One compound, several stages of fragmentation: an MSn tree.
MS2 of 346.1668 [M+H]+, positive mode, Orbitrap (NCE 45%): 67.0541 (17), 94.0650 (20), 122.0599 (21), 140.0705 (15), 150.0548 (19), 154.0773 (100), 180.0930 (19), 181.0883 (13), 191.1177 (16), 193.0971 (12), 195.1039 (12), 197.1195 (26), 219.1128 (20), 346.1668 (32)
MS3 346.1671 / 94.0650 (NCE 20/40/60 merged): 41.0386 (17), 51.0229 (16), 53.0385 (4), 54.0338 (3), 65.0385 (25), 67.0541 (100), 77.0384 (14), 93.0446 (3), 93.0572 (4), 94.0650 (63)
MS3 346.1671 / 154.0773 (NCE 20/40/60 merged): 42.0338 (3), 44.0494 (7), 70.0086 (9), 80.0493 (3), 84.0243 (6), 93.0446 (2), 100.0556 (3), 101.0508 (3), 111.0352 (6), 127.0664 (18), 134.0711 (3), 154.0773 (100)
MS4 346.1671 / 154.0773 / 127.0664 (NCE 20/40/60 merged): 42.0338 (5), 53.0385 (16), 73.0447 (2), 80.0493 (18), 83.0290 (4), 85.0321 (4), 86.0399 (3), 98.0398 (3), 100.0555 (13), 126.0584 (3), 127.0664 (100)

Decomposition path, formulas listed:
C17H21FN5O2+, minus C11H13FN4O2 gives C6H8N+
C17H21FN5O2+, minus C10H12N2O2 gives C7H9FN3+, minus CHN gives C6H8FN2+
{"formula": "C17H20FN5O2", "smiles": "C1CCCc2c1noc2C(=O)N1CCN(c2ncnc(C)c2F)CC1"}
